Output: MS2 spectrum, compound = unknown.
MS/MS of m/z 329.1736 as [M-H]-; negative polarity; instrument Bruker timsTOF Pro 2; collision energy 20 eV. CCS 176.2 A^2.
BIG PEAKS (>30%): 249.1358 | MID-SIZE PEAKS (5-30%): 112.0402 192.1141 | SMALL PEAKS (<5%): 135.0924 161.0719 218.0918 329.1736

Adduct [M-H]- -> M = 329.1736 + 1.0073 = 330.1809 Da
Accurate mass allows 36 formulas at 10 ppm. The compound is C16H22N6O2 (+1.4 ppm, 9 rings plus double bonds).
Assigned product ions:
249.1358 C12H17N4O2-, loss of C4H4N2
192.1141 C10H14N3O-, loss of C6H7N3O
112.0402 C5H6NO2-, loss of C11H15N5
Hence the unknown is Cc1c(C2C(C(=O)N(C)Cc3ncc[nH]3)CC(=O)N2C)cnn1C, corresponding to C16H22N6O2.
